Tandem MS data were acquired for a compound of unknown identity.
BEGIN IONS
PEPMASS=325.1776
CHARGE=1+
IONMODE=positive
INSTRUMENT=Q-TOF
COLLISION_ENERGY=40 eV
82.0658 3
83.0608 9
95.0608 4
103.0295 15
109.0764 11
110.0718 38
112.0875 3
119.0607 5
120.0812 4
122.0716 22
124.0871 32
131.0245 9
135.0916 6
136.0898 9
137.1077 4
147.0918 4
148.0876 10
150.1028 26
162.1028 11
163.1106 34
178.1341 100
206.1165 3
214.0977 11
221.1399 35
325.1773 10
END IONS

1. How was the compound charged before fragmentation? [M+H]+
2. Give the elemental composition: C17H20N6O
3. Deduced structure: C1CC(NC(=O)c2cc(C#N)ccn2)CN(c2cc(C)nn2C)C1
